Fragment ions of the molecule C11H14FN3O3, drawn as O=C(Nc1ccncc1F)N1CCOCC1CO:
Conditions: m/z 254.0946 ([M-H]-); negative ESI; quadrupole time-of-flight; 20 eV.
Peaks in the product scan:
strong (>30%): 111.0364 254.0957
medium (5-30%): 236.0842 116.0710
weak (<5%): 98.0612 224.0837
CCS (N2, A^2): 154.2
